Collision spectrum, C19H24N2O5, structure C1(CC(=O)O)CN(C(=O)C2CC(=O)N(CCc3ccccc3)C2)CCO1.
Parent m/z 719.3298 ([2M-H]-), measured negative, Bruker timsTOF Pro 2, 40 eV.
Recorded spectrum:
359.161 (100%)
232.099 (30%)
Collision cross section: 260.4
